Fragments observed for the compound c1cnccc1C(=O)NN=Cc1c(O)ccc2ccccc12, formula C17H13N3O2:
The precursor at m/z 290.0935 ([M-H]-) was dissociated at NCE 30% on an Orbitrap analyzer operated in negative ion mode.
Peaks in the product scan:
41.998;0.52
121.040;1.00
122.024;0.02
143.050;0.03
146.036;0.03
156.058;0.03
167.061;0.15
168.045;0.68
170.061;0.04
234.092;0.02
244.077;0.06
271.074;0.03
272.082;0.03
290.092;0.19
